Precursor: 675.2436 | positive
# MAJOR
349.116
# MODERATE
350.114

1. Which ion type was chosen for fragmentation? [2M+Na]+
2. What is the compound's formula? C18H18N2O4
3. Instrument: Bruker timsTOF Pro 2
4. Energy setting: 40 eV
5. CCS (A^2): 244.2
